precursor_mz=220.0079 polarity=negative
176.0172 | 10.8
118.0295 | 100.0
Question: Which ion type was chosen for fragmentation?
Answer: [M-H]-
Question: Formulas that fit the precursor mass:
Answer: C8HF2N5O (+1.2 ppm), C5H10F3NOS2 (-1.9 ppm), C10H5ClFN3 (-1.9 ppm), C10H7NO3S (+2.3 ppm), C5H2F3N5O2 (-4.0 ppm); 7 CHNOPSFCl formulas within 5 ppm
Question: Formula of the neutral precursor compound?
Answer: C10H7NO3S
Question: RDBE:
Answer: 8
Question: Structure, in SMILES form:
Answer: O=C(O)c1csc(-c2ccc(O)cc2)n1
Question: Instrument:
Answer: Orbitrap ID-X
Question: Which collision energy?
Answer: NCE 20%
